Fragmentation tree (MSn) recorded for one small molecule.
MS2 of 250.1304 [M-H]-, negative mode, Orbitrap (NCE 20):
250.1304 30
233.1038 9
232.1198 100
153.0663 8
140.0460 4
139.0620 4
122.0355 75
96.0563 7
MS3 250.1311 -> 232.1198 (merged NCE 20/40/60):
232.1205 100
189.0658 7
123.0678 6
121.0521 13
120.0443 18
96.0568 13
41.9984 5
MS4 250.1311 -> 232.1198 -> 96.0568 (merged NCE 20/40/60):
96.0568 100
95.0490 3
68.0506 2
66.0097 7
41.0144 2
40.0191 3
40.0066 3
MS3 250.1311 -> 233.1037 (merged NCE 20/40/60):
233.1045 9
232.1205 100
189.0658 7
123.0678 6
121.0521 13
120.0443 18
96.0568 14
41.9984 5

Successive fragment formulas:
C11H16N5O2- -(H2O)-> C11H14N5O- -(C7H8N2O)-> C4H6N3-
C11H16N5O2- -(H3N)-> C11H13N4O2-
Provide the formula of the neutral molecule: C11H17N5O2
Propose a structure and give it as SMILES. Cc1nc(CC(=O)N2CCCCC2C(N)=O)n[nH]1
